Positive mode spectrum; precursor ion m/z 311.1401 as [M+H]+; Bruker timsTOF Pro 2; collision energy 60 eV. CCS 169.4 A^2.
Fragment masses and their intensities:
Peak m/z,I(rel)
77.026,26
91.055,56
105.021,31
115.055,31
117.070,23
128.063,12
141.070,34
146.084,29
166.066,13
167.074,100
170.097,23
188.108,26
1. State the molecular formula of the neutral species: C18H18N2O3
2. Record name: 5-(2-benzylpyrrolidine-1-carbonyl)pyridine-2-carboxylic acid
3. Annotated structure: O=C(O)c1ccc(C(=O)N2CCCC2Cc2ccccc2)cn1
